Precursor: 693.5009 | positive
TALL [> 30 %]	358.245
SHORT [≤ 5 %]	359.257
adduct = [2M+Na]+
formula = C19H33N3O2
instrument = Bruker timsTOF Pro 2
collision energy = 20 eV
ccs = 284.7
